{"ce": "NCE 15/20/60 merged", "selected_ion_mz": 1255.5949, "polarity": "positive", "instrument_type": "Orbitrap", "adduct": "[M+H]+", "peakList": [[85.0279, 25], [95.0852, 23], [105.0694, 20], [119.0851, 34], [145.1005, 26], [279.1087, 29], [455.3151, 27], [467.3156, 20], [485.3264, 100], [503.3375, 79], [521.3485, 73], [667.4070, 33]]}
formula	C58H94O29
fragments	85.0279 C4H5O2+
class	Prenol lipids
name	Deapi-platycodin D3
smiles	C1CC2(C(=O)OC3OCC(O)C(O)C3OC3OC(C)C(OC4OCC(O)C(O)C4O)C(O)C3O)C(O)CC3(C)C(=CCC4C5(C)CC(O)C(OC6OC(COC7OC(CO)C(O)C(O)C7O)C(O)C(O)C6O)C(CO)(CO)C5CCC43C)C2CC1(C)C
main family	Campanulaceae
